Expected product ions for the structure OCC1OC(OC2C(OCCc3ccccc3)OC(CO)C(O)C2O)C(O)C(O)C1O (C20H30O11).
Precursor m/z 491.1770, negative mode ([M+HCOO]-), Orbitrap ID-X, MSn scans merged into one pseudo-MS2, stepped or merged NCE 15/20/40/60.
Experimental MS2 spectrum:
(55.0187) 11 C3H3O-
(59.0136) 100 C2H3O2-
(71.0136) 60 C3H3O2-
(73.0293) 12 C3H5O2-
(83.0136) 8 C4H3O2-
(85.0293) 25 C4H5O2-
(89.0243) 41 C3H5O3-
(101.0243) 55 C4H5O3-
(113.0243) 34 C5H5O3-
(119.0349) 14 C4H7O4-
(131.0349) 12 C5H7O4-
(161.0454) 19 C6H9O5-
(179.0558) 38 C6H11O6-
(221.0658) 28 C8H13O7-
(263.0759) 15 C10H15O8-
(445.1694) 76 C20H29O11-
